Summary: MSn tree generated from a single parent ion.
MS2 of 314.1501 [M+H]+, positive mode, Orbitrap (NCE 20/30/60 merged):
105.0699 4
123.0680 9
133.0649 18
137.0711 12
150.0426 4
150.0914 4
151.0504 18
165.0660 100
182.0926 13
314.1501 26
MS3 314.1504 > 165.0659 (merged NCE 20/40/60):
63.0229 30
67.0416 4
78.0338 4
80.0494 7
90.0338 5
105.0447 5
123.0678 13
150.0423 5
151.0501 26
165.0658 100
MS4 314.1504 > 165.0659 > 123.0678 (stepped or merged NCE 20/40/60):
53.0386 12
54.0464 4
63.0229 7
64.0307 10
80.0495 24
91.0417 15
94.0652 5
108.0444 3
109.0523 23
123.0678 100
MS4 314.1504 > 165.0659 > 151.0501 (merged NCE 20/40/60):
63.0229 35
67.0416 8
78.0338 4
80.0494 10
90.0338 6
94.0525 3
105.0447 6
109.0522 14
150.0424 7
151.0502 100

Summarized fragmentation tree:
C17H20N3O3+ -(C9H11NO)-> C8H9N2O2+ -(CNO)-> C7H9NO+
C17H20N3O3+ -(C9H11NO)-> C8H9N2O2+ -(CH2)-> C7H7N2O2+
- What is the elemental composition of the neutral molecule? C17H19N3O3
- Top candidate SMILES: COc1cc(CNC(=O)NC2c3ccccc3CC2O)ccn1
